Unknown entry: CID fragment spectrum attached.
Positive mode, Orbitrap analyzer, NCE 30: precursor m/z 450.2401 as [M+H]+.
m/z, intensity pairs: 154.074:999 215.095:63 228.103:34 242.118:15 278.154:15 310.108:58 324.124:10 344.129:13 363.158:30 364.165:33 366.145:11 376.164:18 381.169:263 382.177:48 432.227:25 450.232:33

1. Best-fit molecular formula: C26H31N3O4
2. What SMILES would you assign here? C=CC(C)(C)C1(CC2NC(=O)C3CCCN3C2=O)C(=O)Nc2cc3c(cc21)C=CC(C)(C)O3
3. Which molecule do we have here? Asperversiamide H
4. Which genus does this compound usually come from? Aspergillus
